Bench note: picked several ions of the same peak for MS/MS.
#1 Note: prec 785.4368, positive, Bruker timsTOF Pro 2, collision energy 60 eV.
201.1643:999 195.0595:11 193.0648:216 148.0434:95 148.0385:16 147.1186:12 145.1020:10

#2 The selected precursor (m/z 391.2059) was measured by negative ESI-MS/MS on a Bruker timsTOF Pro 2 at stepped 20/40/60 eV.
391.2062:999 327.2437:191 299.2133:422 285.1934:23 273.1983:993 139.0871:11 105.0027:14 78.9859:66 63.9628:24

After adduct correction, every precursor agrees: 392.2148 from 785.4368 as [2M+H]+, 392.2132 from 391.2059 as [M-H]-.
Formula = C21H32N2O3S
Fragments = from the [M-H]- precursor, 327.2437 C21H31N2O-; 299.2133 C19H27N2O-; 273.1983 C17H25N2O-; 78.9859 CH3O2S-
Smiles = CC(C)(C)c1ccc(C2(NC(=O)CN3CCS(=O)(=O)CC3)CCCC2)cc1
Name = N-[1-(4-tert-butylphenyl)cyclopentyl]-2-(1,1-dioxo-1lambda6-thiomorpholin-4-yl)acetamide
